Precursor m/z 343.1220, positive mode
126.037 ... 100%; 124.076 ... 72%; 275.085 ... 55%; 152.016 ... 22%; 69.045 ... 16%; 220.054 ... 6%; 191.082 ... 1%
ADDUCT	[M+H]+
FORMULA	C17H18N4O2S
PRECURSOR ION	C17H19N4O2S+
SMILES	COc1ccccc1NC(=O)NCC(c1cccs1)n1cccn1
INSTRUMENT	Orbitrap ID-X
COLLISION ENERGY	NCE 20
